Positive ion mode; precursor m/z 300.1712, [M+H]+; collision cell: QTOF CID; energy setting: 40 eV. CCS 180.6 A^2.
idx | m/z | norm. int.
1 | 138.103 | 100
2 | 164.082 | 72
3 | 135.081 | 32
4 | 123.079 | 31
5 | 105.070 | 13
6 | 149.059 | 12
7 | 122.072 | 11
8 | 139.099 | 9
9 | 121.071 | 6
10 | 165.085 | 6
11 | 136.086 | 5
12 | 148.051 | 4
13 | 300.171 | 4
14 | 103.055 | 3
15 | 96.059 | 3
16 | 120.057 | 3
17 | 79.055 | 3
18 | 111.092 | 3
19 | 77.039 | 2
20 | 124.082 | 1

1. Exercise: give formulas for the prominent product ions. 164.082 C8H10N3O+; 138.103 C7H12N3+; 135.081 C9H11O+; 123.079 C8H11O+; 105.070 C8H9+
2. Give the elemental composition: C17H21N3O2
3. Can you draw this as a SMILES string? COc1cccc(C(C)C(=O)Nc2cnc(C(C)C)nc2)c1
4. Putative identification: 2-(3-methoxyphenyl)-N-[2-(propan-2-yl)pyrimidin-5-yl]propanamide
